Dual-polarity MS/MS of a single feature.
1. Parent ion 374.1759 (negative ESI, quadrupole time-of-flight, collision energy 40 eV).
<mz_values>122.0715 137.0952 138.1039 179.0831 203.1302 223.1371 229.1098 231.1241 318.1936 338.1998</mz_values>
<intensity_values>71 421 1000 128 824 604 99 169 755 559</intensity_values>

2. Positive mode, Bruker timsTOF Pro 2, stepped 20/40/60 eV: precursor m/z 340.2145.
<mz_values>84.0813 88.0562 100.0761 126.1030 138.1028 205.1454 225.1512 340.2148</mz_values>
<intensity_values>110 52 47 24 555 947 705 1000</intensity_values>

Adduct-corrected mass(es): 339.2065 from 374.1759 as [M+Cl]-, 339.2072 from 340.2145 as [M+H]+.
FORMULA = C16H26FN5O2
FRAGMENTS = from the [M+Cl]- precursor, 338.1998 C16H25FN5O2-; 318.1936 C16H24N5O2-; 223.1371 C11H16FN4-; 203.1302 C11H15N4-; 138.1039 C7H12N3-
SMILES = n1c(CN2CC(F)CC2C(=O)N2CCOCC2)n[nH]c1C(C)(C)C
